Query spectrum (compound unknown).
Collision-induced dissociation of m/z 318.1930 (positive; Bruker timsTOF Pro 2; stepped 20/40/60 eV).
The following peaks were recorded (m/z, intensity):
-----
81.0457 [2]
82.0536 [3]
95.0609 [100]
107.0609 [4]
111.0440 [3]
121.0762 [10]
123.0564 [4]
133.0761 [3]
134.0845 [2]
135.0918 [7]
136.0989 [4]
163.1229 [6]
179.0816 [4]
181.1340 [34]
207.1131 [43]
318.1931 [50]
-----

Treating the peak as [M+H]+ leaves a neutral of 318.1930 - 1.0073 = 317.1857 Da.
formula_candidates=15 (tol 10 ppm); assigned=C16H23N5O2; error=+1.7 ppm; rdbe=8
Which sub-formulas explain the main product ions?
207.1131 C11H15N2O2+, loss of C5H9N3
181.1340 C10H17N2O+, loss of C6H7N3O
179.0816 C9H11N2O2+, loss of C7H13N3
163.1229 C10H15N2+, loss of C6H9N3O2
136.0989 C8H12N2+, loss of C8H12N3O2
135.0918 C8H11N2+, loss of C8H13N3O2
121.0762 C7H9N2+, loss of C9H15N3O2
107.0609 C6H7N2+, loss of C10H17N3O2
95.0609 C5H7N2+, loss of C11H17N3O2
Bond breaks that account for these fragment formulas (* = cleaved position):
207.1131 *C(=O)C1CCCOC1c1nccn1CC
181.1340 *C1CCCOC1c1nccn1CC
179.0816 *C(=O)C1CCCOC1c1nccn1*
107.0609 *C(*)c1nccn1CC
Formula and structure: C16H23N5O2; CCn1ccnc1C1OCCCC1C(=O)NCc1cncn1C
